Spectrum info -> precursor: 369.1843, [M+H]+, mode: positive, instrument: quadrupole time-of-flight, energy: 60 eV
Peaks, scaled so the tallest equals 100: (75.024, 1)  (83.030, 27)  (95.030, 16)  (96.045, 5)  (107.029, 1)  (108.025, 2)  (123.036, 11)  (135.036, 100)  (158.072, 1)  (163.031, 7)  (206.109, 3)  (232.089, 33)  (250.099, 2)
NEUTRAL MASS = 368.1761
PRECURSOR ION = C19H22FN6O+
FRAGMENTS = 232.089 C12H11FN3O+, 96.045 C5H6NO+, 95.030 C6H4F+
FORMULA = C19H21FN6O
RDBE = 12
GROUPS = amide, benzene ring, pyrrolidine, pyrazole, aryl fluoride
SMILES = CCCc1nc(C(=O)N2CCC(n3cccn3)C2)nn1-c1ccccc1F
